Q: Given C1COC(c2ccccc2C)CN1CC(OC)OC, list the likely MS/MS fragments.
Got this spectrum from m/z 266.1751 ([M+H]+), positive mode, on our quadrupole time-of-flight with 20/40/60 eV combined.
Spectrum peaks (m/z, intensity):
266.1750;11 C15H24NO3+|234.1495;100 C14H20NO2+|202.1228;67 C13H16NO+|158.0961;9 C11H12N+|149.0965;38 C10H13O+|143.0731;6 C10H9N+|119.0858;34 C9H11+|117.0700;24 C9H9+|115.0541;21 C9H7+|105.0700;15 C8H9+|91.0542;26 C7H7+
CCS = 162.5
